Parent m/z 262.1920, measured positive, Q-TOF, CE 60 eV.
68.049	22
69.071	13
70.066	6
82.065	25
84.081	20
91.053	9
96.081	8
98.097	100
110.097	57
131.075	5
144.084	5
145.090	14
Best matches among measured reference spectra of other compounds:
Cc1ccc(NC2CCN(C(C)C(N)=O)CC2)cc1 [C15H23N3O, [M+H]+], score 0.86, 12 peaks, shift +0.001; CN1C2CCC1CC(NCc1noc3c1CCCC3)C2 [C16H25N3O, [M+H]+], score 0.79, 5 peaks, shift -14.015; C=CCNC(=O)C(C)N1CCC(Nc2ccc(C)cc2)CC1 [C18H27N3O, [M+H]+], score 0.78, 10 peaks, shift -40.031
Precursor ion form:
[M+H]+
Neutral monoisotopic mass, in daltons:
261.1841
Formula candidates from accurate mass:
C12H24FN3O2 (-2.0 ppm), C15H23N3O (+2.3 ppm), C13H28NO2P (-4.0 ppm), C14H28ClNO (-4.7 ppm), C8H20FN9 (+8.2 ppm)
Molecular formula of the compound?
C15H23N3O
Which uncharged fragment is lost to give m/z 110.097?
C8H12N2O
Characteristic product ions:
84.081 = tetrahydropyridinium (piperidine type)
Functional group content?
amide, tertiary amine, aniline nitrogen, benzene ring, piperidine
Tentative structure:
Cc1ccccc1NC1CCN(C(C)C(N)=O)CC1
